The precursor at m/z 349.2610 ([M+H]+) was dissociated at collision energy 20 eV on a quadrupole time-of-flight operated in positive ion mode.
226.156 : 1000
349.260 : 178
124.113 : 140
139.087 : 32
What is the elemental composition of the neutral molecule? C19H32N4O2
Key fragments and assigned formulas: 226.156 C11H20N3O2+; 139.087 C7H11N2O+; 124.113 C8H14N+
Connectivity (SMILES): CCCNC(=O)CN1CCC(NC(=O)N2CC3CC=CCC3C2)CC1
